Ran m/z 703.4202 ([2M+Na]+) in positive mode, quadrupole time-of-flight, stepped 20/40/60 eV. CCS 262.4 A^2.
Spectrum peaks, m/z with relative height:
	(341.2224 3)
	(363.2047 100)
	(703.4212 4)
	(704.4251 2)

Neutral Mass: 340.2151
Formula: C21H28N2O2
Fragments: 363.2047 C21H28N2NaO2+
